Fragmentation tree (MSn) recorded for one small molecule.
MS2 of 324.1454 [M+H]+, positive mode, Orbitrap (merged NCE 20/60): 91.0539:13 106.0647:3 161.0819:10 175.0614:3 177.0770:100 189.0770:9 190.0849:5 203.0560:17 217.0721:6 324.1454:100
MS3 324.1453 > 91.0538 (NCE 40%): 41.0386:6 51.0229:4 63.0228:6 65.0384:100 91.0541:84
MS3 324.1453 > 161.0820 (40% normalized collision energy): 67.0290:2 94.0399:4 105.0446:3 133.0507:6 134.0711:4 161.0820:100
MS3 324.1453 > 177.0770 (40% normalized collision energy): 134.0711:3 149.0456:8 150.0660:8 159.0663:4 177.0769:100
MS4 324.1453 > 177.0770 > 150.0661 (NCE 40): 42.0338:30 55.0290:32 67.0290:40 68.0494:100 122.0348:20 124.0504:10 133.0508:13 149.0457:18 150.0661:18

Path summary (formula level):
C17H18N5O2+ -(C10H11N5O2)-> C7H7+
C17H18N5O2+ -(C9H9NO2)-> C8H9N4+
C17H18N5O2+ -(C9H9NO)-> C8H9N4O+ -(CHN)-> C7H8N3O+
1. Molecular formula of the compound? C17H17N5O2
2. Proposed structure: O=C(Cn1cnc2nc3n(c2c1=O)CCC3)NCc1ccccc1
3. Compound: N-benzyl-2-(4-oxo-4,6,7,8-tetrahydro-3H-pyrrolo[2,1-f]purin-3-yl)acetamide
